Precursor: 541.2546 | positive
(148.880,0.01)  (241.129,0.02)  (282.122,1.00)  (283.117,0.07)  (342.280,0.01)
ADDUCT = [2M+Na]+
FORMULA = C14H17N3O2
RDBE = 8
INSTRUMENT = Bruker timsTOF Pro 2
COLLISION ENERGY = stepped 20/40/60 eV
CCS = 217.1
